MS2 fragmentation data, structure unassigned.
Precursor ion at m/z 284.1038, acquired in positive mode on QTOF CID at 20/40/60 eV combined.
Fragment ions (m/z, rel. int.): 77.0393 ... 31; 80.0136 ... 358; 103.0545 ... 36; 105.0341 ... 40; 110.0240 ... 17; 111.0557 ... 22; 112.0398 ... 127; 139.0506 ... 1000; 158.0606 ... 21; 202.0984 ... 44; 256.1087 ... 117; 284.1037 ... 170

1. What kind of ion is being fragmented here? [M+H]+
2. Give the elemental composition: C15H13N3O3
3. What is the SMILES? COc1ccc(=O)n(Cc2cc(-c3ccccc3)on2)n1
